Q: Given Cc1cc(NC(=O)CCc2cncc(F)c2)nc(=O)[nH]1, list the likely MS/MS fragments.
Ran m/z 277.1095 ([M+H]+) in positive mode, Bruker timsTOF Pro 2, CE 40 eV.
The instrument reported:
83.0604 36 C4H7N2+
96.0245 35 C5H3FN+
98.0405 24 C5H5FN+
108.0557 108 C5H6N3+
109.0401 112 C5H5N2O+
124.0562 320 C7H7FN+
126.0666 999 C5H8N3O+
152.0512 266 C8H7FNO+
